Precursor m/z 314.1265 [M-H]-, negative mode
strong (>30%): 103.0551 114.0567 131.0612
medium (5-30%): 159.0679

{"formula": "C15H17N5O3", "fragments": "159.0679 C8H7N4-; 114.0567 C5H8NO2-", "groups": "carboxylic acid, amide, benzene ring, pyrrolidine", "smiles": "Cc1ccc(-c2nnn(CC(=O)N3CCCC3C(=O)O)n2)cc1", "instrument": "Bruker timsTOF Pro 2", "collision_energy": "60 eV", "ccs": "184.9"}
